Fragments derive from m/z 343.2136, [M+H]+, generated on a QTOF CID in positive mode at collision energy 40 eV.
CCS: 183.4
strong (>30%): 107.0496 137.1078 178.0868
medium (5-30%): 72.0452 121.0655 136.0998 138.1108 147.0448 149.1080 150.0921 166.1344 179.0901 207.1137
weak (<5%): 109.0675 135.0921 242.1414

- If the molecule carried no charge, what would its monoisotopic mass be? 342.2056
- What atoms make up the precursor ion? C19H27N4O2+
- Assign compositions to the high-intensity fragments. 207.1137 C11H15N2O2+; 178.0868 C10H12NO2+; 166.1344 C9H16N3+; 150.0921 C9H12NO+; 149.1080 C9H13N2+; 137.1078 C8H13N2+; 121.0655 C8H9O+; 107.0496 C7H7O+
- m/z 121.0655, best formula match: C8H9O+
- Proposed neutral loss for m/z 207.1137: C8H12N2
- Which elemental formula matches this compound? C19H26N4O2
- Calculate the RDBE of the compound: 9
- Key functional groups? amide, secondary amine, benzene ring, imidazole
- Which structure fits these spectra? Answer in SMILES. CNC(=O)COc1ccccc1CNCC1CCCn2cc(C)nc21
